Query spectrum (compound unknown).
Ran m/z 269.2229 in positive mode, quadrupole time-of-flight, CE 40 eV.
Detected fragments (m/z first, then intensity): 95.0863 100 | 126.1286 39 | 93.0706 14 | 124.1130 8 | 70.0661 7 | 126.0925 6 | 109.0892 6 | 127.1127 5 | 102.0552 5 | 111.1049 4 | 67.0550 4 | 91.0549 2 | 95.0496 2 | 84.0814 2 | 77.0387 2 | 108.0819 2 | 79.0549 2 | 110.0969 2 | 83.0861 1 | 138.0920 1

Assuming [M+H]+, subtracting the adduct gives 269.2229 - 1.0073 = 268.2156 Da for the neutral.
2 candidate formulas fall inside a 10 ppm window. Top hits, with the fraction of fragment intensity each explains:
C15H28N2O2 +2.0 ppm, 98%
C8H25FN8O +7.8 ppm, 3%
Going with C15H28N2O2 here - most fragments fit it, +2.0 ppm off, RDBE 3.
Main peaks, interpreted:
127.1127 C8H15O+, loss of C7H14N2O
126.1286 C8H16N+, loss of C7H13NO2
126.0925 C7H12NO+, loss of C8H17NO
124.1130 C8H14N+, loss of C7H15NO2
111.1049 C7H13N+, loss of C8H16NO2
109.0892 C7H11N+, loss of C8H18NO2
95.0863 C7H11+, loss of C8H18N2O2
93.0706 C7H9+, loss of C8H20N2O2
70.0661 C4H8N+, loss of C11H21NO2
Which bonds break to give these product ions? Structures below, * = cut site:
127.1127 *C1CC(C)(OC)C1(C)C
126.1286 *N(C)C1CC(*)(C)C1(C)C
126.0925 *N(C)C(=O)CC1(*)CCC1
124.1130 *N(C)C1CC(*)(C)C1(C)C
Identified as 2-(1-aminocyclobutyl)-N-(3-methoxy-2,2,3-trimethylcyclobutyl)-N-methylacetamide (C15H28N2O2); SMILES: COC1(C)CC(N(C)C(=O)CC2(N)CCC2)C1(C)C
